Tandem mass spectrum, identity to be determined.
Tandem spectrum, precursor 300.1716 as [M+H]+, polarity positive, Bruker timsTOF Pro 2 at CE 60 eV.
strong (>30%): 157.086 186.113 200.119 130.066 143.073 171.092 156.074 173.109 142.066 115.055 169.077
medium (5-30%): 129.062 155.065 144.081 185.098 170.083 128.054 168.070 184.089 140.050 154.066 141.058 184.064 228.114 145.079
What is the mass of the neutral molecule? 299.1634
Precursor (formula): C17H22N3O2+
Exercise: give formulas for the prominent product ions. 200.119 C12H14N3+; 143.073 C10H9N+; 130.066 C9H8N+
Formula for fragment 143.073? C10H9N+
How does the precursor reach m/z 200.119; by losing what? C5H8O2
Formula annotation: C17H21N3O2
RDBE: 9
Anyone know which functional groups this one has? amide; aniline nitrogen; benzene ring; pyridine
Elucidated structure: CN(C)c1cc(CNC(=O)C2CCCO2)c2ccccc2n1
